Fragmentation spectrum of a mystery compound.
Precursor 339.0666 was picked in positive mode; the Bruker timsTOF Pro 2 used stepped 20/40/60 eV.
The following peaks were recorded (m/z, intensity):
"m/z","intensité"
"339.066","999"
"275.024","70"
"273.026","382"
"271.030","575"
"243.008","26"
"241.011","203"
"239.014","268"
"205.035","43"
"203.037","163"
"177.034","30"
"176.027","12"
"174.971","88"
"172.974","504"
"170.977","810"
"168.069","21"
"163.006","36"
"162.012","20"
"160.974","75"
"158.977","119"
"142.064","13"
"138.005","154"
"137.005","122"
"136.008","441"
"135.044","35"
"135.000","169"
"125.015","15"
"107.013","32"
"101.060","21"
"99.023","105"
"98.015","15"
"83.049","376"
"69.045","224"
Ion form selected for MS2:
[M+H]+
Identify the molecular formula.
C16H16Cl2N2O2
Suggested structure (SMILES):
C=CCCC(=O)OC(Cn1ccnc1)c1ccc(Cl)cc1Cl
